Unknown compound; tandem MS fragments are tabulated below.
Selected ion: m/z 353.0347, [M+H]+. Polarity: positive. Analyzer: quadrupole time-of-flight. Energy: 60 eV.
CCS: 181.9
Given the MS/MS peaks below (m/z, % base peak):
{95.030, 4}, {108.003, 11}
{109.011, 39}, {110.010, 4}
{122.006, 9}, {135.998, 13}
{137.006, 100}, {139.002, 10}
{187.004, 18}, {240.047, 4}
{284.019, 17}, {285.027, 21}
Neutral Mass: 352.0264
Precursor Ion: C14H11F2N4OS2+
Fragments: 285.027 C13H9N4S2+; 137.006 C7H5OS+; 109.011 C6H5S+
Formula: C14H10F2N4OS2
Rdbe: 11
Smiles: O=C(Nc1nnc(-c2cccs2)[nH]1)c1ccc(SC(F)F)cc1
